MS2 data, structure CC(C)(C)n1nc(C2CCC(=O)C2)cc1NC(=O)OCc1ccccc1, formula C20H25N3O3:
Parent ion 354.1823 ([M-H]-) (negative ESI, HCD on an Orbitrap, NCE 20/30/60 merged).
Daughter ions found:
(41.9980, 0.244) = CNO-;
(107.0494, 0.202);
(131.0608, 0.138) = C8H7N2-;
(246.1238, 1.000) = C13H16N3O2-;
(354.1812, 0.682) = C20H24N3O3-
